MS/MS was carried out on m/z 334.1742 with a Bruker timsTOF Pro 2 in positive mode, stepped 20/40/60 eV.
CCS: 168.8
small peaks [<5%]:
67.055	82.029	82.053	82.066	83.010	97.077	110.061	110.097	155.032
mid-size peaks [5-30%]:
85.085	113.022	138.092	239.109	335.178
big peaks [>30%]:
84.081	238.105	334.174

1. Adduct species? [M+H]+
2. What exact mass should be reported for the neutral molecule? 333.1664
3. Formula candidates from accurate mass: C15H22F3N3O2 (+1.5 ppm), C13H27N5OS2 (+3.7 ppm), C14H28N3O2PS (+8.8 ppm); 34 CHNOPSFCl formulas within 10 ppm
4. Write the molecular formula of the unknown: C15H22F3N3O2
5. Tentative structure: CCc1nccn1C1CCCN(C(=O)CCOCC(F)(F)F)C1
